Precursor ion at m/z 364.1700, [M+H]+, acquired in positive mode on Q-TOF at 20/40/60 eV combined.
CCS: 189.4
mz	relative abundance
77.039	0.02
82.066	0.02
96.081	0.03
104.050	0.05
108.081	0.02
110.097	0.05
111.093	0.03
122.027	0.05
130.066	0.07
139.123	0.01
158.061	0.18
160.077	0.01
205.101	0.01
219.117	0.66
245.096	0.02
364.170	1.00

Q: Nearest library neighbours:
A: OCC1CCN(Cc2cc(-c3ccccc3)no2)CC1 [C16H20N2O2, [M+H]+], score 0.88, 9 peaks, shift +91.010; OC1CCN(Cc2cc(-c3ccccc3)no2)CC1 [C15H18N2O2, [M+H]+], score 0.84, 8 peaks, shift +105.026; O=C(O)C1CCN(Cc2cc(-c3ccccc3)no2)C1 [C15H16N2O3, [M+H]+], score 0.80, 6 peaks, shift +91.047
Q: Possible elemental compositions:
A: C26H21NO (+1.1 ppm), C18H25N3O3S (+2.9 ppm), C16H27FNO5P (+4.5 ppm), C21H21F4N (+4.7 ppm), C15H27ClFN5S (-8.9 ppm); 62 CHNOPSFCl formulas within 10 ppm
Q: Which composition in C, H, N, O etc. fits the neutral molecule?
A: C18H25N3O3S
Q: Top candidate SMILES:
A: CN(CC1CCCN(Cc2cc(-c3ccccc3)no2)C1)S(C)(=O)=O
